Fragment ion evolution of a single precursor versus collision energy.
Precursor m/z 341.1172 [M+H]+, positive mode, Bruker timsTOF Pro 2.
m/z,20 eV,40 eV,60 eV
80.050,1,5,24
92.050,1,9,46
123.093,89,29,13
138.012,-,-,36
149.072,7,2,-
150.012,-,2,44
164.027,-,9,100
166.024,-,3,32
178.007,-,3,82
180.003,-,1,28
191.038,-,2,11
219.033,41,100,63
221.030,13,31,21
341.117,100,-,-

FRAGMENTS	219.033 C11H8ClN2O+, 191.038 C10H8ClN2+, 123.093 C7H11N2+, 92.050 C6H6N+, 80.050 C5H6N+
FORMULA	C18H17ClN4O
SMILES	Cc1[nH]c(-c2cccc(Cl)c2)nc1C(=O)N(C)Cc1ccccn1
